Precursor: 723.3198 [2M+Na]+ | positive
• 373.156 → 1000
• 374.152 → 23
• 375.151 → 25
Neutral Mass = 350.1664
Formula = C18H26N2O3S
Fragments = 373.156 C18H26N2NaO3S+
Instrument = Bruker timsTOF Pro 2
Collision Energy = 40 eV
Ccs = 266.6
